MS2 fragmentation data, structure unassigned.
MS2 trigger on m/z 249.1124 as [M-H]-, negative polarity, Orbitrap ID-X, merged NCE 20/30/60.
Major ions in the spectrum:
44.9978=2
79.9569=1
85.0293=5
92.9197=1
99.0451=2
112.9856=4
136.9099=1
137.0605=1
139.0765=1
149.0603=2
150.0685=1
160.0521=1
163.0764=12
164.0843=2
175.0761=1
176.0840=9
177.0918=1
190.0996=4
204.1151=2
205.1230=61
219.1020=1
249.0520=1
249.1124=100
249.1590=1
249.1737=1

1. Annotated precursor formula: C14H17O4-
2. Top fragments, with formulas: 205.1230 C13H17O2-; 176.0840 C11H12O2-; 163.0764 C10H11O2-
3. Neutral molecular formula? C14H18O4
4. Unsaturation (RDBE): 6
5. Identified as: Trolox
6. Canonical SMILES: Cc1c(C)c2c(c(C)c1O)CCC(C)(C(=O)O)O2
